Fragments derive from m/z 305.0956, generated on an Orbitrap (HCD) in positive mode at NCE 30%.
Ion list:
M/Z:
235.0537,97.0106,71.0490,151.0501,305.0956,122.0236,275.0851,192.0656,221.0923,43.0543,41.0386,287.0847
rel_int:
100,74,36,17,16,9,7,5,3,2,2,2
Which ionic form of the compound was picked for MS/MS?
[M+H]+
Exact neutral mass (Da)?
304.0882
Proposed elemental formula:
C15H16N2O3S
Which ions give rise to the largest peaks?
235.0537 C11H11N2O2S+, 97.0106 C5H5S+, 71.0490 C4H7O+
Present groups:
amide, pyridine, thiophene
Give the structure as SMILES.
O=C(NCc1cccs1)c1ccnc(OC2CCOC2)c1
